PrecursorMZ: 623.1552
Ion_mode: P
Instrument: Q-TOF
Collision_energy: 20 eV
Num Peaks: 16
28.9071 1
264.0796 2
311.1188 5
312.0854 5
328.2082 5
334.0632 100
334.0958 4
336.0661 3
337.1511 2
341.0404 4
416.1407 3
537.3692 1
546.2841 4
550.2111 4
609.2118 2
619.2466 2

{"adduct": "[2M+H]+", "formula": "C13H14FN3O3S", "rdbe": "8", "name": "N-[2-(cyclopropylmethoxy)-5-fluorophenyl]-1H-pyrazole-4-sulfonamide", "smiles": "[nH]1cc(S(=O)(=O)Nc2cc(F)ccc2OCC2CC2)cn1"}
